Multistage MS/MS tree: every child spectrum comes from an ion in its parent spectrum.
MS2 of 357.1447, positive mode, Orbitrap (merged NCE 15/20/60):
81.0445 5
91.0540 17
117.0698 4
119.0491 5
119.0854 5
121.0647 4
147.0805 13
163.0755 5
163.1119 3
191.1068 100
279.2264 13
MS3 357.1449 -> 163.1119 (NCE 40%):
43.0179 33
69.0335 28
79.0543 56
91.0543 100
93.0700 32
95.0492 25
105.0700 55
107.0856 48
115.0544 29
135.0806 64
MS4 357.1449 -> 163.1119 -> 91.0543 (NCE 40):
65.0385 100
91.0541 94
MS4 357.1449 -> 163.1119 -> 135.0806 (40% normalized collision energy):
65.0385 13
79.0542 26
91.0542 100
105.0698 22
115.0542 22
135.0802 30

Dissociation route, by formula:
C19H21N2O5+ -(C8H6N2O4)-> C11H15O+ -(C4H8O)-> C7H7+
C19H21N2O5+ -(C8H6N2O4)-> C11H15O+ -(C2H4)-> C9H11O+
adduct	[M+H]+
formula	C19H20N2O5
smiles	CCOc1cc2c(cc1CNC(=O)c1cccc(C(=O)O)n1)OC(C)C2
